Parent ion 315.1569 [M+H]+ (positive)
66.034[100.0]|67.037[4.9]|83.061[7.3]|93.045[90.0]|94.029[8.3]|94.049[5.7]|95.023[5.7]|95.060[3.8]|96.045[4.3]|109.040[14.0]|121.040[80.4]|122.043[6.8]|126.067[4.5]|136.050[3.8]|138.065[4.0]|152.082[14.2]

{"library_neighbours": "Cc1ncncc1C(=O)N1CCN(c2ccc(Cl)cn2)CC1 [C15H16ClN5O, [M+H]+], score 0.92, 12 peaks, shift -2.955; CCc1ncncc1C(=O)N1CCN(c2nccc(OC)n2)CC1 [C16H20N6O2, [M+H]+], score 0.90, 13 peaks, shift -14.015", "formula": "C15H18N6O2", "fragments": "152.082 C7H10N3O+; 121.040 C6H5N2O+; 109.040 C5H5N2O+; 93.045 C5H5N2+; 66.034 C4H4N+", "smiles": "COc1ccnc(N2CCN(C(=O)c3cncnc3C)CC2)n1", "name": "4-methoxy-2-[4-(4-methylpyrimidine-5-carbonyl)piperazin-1-yl]pyrimidine", "instrument": "Bruker timsTOF Pro 2", "collision_energy": "60 eV", "ccs": "175.6"}
